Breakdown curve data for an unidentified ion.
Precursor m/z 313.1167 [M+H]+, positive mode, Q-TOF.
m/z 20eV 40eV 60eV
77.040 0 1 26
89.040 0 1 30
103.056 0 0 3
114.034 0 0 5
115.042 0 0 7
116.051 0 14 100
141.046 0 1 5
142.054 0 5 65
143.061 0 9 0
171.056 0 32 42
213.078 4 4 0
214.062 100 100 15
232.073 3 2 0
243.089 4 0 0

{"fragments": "214.062 C11H8N3O2+; 171.056 C10H7N2O+; 142.054 C9H6N2+; 77.040 C6H5+", "formula": "C13H12N8O2", "smiles": "NC(=O)c1cc(C(=O)NCc2nnn[nH]2)nn1-c1ccccc1"}
